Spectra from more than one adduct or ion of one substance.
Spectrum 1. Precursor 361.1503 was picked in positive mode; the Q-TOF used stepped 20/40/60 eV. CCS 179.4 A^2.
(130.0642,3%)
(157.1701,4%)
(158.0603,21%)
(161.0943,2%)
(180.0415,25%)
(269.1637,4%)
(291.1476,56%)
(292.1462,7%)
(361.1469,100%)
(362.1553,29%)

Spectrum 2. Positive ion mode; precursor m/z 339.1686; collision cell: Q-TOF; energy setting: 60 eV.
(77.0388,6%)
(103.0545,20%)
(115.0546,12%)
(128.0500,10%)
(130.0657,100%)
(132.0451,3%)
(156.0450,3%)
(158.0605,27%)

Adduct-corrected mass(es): 338.1611 from 361.1503 as [M+Na]+, 338.1613 from 339.1686 as [M+H]+.
FORMULA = C18H21F3N2O
FRAGMENTS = from the [M+H]+ precursor, 158.0605 C10H8NO+; 128.0500 C9H6N+; 77.0388 C6H5+
SMILES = CCCC1(C(F)(F)F)CCCN1Cc1cc2ccccc2[nH]c1=O
